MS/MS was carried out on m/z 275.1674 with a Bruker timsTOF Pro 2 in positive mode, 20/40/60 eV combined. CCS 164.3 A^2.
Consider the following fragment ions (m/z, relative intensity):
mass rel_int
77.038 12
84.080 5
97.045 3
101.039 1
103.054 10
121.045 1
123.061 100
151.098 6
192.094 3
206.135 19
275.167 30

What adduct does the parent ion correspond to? [M+H]+. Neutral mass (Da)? 274.1594. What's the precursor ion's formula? C15H20FN4+. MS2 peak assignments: 206.135 C13H17FN+; 151.098 C7H11N4+; 123.061 C8H8F+; 103.054 C8H7+; 77.038 C6H5+. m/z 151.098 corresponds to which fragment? C7H11N4+. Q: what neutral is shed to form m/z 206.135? C2H3N3. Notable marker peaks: 84.080 = tetrahydropyridinium (piperidine type), 77.038 = phenyl. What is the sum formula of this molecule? C15H19FN4. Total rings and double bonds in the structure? 8. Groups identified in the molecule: tertiary amine; benzene ring; piperidine; aryl fluoride. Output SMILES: C1CCC(c2nnc[nH]2)N(Cc2ccc(F)c(C)c2)C1.
